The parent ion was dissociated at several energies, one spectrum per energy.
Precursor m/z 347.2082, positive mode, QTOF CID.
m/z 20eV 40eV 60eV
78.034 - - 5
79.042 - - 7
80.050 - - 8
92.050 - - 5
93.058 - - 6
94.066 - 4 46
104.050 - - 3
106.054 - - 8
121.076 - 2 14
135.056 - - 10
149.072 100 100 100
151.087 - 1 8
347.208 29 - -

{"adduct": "[M+H]+", "fragments": "149.072 C8H9N2O+, 135.056 C7H7N2O+, 121.076 C7H9N2+, 94.066 C6H8N+", "formula": "C18H26N4O3", "smiles": "CN(C)c1ccc(C(=O)N2CCC(C3CCC(C(N)=O)O3)CC2)cn1", "name": "(2R,5S)-5-{1-[6-(dimethylamino)pyridine-3-carbonyl]piperidin-4-yl}oxolane-2-carboxamide"}
